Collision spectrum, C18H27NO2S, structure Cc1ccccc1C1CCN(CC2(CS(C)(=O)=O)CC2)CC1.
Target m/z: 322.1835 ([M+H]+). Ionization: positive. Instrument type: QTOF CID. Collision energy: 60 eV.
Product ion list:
mz,intensity
62.9898,17
65.0385,35
67.0543,78
70.0654,35
81.0005,100
83.0496,15
84.0809,55
91.0543,24
94.0658,22
96.0814,20
105.0705,33
115.0547,29
117.0699,96
129.0709,15
130.0783,19
131.0844,13
136.0404,10
145.1012,28
176.1440,19
188.1434,17
Ion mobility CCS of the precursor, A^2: 178.1
